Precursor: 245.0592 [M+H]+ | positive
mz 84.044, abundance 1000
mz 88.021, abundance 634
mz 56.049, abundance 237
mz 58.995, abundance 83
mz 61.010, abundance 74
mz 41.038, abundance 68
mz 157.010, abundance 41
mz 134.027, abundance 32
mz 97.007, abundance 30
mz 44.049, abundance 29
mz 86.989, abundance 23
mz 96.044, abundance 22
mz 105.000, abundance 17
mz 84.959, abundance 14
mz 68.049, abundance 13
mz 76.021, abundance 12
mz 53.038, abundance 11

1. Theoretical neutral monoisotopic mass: 244.0518
2. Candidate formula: C9H12N2O4S
3. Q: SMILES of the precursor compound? O=C1CCC(C(=O)N2CSCC2C(=O)O)N1
4. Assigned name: Pidotimod
5. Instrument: Orbitrap ID-X
6. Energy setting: NCE 60
